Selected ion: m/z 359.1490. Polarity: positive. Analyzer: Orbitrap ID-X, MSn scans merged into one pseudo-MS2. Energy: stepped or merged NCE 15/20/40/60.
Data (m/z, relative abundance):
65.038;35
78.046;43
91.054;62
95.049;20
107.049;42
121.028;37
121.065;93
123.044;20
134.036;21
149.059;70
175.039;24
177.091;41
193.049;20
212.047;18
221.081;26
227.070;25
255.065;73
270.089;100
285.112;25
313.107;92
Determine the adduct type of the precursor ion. [M+H-H2O]+. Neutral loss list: C2H6O (ethanol) to 313.107. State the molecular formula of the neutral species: C20H24O7. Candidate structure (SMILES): CCOC(=O)C(Oc1ccccc1OC)C(O)c1ccc(OC)c(OC)c1.
